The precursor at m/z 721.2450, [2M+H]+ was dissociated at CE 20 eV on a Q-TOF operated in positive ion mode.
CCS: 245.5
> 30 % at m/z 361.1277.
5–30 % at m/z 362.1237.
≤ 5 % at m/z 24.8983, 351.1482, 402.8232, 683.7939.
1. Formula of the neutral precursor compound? C18H15F3N4O
